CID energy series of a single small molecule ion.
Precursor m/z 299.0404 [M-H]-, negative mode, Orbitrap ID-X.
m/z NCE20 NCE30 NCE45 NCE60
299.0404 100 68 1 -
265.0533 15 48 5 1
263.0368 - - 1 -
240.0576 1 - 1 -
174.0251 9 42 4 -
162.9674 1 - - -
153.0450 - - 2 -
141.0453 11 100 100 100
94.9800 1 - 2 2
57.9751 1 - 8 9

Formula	C16H13ClN2S
Smiles	NC(=S)c1cn(Cc2ccc(Cl)cc2)c2ccccc12
